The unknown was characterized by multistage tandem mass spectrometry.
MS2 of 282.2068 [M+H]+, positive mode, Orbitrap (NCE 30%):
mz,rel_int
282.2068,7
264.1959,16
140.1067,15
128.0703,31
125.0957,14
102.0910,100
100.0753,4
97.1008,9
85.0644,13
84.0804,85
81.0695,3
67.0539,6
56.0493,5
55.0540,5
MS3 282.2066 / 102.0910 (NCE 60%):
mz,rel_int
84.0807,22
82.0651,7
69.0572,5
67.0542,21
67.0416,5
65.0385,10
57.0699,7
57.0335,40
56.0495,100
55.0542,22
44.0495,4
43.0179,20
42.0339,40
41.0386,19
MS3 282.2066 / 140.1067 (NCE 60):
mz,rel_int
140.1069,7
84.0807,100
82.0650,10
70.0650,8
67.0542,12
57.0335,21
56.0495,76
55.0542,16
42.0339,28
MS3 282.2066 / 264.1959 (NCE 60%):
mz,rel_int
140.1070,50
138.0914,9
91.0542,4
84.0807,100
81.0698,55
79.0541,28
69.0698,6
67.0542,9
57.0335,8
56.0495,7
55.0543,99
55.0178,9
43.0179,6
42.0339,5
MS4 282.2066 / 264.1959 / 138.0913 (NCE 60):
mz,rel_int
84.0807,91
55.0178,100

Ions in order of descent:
C16H28NO3+, minus C11H16O2 gives C5H12NO+
C16H28NO3+, minus C8H14O2 gives C8H14NO+
C16H28NO3+, minus H2O gives C16H26NO2+, minus C8H14O gives C8H12NO+
What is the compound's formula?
C16H27NO3
Natural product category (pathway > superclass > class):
Alkaloids > Ornithine alkaloids > Pyrrolidine alkaloids
Resolved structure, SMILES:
CC=CCCCCC(=O)C(C)C(=O)N1CCCC1CO
In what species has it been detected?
Penicillium citrinum
